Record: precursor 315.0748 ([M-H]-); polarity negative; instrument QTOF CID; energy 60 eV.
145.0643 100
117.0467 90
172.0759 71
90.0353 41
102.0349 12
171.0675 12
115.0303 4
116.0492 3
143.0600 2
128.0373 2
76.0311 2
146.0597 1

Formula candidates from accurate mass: C15H16N4S2 (+1.4 ppm), C9H13ClF4N6 (-1.8 ppm), C12H20ClF2O3P (+4.5 ppm), C14H12F4N2O2 (-4.5 ppm); 67 CHNOPSFCl formulas within 10 ppm. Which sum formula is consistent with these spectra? C15H16N4S2. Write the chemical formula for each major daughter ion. 172.0759 C9H8N4-; 171.0675 C9H7N4-; 145.0643 C8H7N3-; 102.0349 C7H4N-; 90.0353 C6H4N-. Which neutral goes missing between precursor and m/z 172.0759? C6H7S2. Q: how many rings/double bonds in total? 10. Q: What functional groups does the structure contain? aniline nitrogen, thioether, benzene ring, thiophene. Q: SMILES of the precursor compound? CSc1ccc(CNc2cccc(-c3n[nH]c(C)n3)c2)s1. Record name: 3-(5-methyl-1H-1,2,4-triazol-3-yl)-N-{[5-(methylsulfanyl)thiophen-2-yl]methyl}aniline.
